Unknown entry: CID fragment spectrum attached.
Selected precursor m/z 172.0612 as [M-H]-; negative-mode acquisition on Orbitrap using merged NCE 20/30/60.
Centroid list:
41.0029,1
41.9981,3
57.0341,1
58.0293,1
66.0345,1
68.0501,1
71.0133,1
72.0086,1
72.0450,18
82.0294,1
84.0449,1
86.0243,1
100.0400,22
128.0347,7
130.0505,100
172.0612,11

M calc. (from [M-H]-): 172.0612 + 1.0073 = 173.0685 Da
We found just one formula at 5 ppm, C7H11NO4, with -1.9 ppm error and RDBE 3.
Annotated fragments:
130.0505 C5H8NO3-, loss of ketene (C2H2O)
128.0347 C5H6NO3-, loss of C2H4O
100.0400 C4H6NO2-, loss of C3H4O2
72.0450 C3H6NO-, loss of C4H4O3
41.9981 CNO-, loss of C6H10O3; cyanate
Conclusion: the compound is CC(=O)N1CC(O)CC1C(=O)O, formula C7H11NO4.
